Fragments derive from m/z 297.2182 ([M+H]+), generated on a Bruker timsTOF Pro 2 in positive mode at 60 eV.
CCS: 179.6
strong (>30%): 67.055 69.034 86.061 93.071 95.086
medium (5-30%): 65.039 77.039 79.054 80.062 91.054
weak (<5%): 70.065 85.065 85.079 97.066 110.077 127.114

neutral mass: 296.2100
precursor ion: C16H29N2O3+
fragments: 95.086 C7H11+, 86.061 C4H8NO+, 67.055 C5H7+
formula: C16H28N2O3
rdbe: 4
groups: amide, methoxy
smiles: COC1(C)CC(NC(=O)CCCNC(=O)C2CC2)C1(C)C
